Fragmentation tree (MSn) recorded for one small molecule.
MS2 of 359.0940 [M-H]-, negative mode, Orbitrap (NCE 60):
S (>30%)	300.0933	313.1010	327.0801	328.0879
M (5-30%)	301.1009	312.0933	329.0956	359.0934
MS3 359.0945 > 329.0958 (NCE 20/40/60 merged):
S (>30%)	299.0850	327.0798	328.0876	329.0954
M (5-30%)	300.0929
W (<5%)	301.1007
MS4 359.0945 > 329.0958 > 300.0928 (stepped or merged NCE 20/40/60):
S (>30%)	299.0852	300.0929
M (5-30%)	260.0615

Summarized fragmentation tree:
C20H12FN4O2- -(NO)-> C20H12FN3O- -(CHO)-> C19H11FN3-
Candidate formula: C20H13FN4O2
Identify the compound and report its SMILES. O=[N+]([O-])c1ccc(-c2nc(-c3ccc(F)cc3)c(-c3ccncc3)[nH]2)cc1
